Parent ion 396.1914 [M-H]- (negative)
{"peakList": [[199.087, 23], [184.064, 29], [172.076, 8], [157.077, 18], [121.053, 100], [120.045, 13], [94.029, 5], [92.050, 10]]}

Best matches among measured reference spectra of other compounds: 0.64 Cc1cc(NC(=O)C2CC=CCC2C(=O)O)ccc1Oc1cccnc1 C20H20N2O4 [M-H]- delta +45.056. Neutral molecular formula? C22H27N3O4. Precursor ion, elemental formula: C22H26N3O4-. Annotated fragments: 199.087 C12H11N2O-, 184.064 C11H8N2O-, 121.053 C7H7NO-. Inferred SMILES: Cc1cc(Oc2ccncc2)ccc1NC(=O)NCC12CCC(CO)(CC1)OC2. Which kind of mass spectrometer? Orbitrap ID-X. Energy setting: 60% (normalized).
